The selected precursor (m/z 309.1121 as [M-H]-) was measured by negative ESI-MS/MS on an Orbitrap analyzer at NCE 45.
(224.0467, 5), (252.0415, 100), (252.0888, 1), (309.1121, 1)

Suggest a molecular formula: C19H18O4
Structural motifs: phenol; benzene ring
Any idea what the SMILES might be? CCCCOc1ccc(-c2cc3ccc(O)cc3oc2=O)cc1
